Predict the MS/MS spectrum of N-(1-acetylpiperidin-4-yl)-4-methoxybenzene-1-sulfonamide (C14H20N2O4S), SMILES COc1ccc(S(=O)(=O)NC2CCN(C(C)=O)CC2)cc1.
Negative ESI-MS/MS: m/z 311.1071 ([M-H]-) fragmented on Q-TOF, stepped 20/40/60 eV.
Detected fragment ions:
{"peaks": [[86.0608, 4, "C4H8NO-"], [92.0269, 12, "C6H4O-"], [93.0348, 3, "C6H5O-"], [106.0439, 2, "C7H6O-"], [107.0378, 5, "C6H5NO-"], [108.0219, 13], [119.0497, 5], [146.0610, 4], [155.9880, 8, "C6H4O3S-"], [186.0220, 4, "C7H8NO3S-"], [210.0229, 3, "C9H8NO3S-"], [253.0655, 3, "C11H13N2O3S-"], [254.0740, 2, "C11H14N2O3S-"], [269.0968, 50, "C12H17N2O3S-"], [311.1075, 100, "C14H19N2O4S-"]]}
CCS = 176.2
